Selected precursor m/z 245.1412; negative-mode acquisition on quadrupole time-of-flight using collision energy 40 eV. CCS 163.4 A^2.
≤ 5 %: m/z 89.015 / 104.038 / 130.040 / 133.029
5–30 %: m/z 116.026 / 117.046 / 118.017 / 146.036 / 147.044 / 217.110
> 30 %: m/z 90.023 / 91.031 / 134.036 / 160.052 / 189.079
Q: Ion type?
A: [M-H]-
Q: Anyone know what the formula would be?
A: C13H18N4O
Q: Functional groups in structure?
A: amide; tertiary amine; nitrile
Q: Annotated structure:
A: C1(N(CC)CCNC(=O)c2cc(C#N)c[nH]2)CC1
